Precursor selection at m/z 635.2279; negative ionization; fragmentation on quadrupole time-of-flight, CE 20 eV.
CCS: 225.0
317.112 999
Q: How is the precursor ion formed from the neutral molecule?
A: [2M-H]-
Q: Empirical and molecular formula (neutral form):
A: C17H16F2N2O2
